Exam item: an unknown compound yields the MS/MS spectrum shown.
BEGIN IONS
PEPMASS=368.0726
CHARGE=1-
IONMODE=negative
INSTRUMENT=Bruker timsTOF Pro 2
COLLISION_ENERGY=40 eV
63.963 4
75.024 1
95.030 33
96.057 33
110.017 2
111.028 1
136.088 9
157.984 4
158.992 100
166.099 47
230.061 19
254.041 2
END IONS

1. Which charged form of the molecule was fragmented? [M-H]-
2. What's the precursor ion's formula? C15H15FN3O5S-
3. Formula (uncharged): C15H16FN3O5S
4. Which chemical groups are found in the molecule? carboxylic acid, aniline nitrogen, sulfonamide, benzene ring, pyrazole, aryl fluoride
5. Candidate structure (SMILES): Cc1c(NS(=O)(=O)c2cc(F)cc(C(=O)O)c2)cnn1C1CCOC1
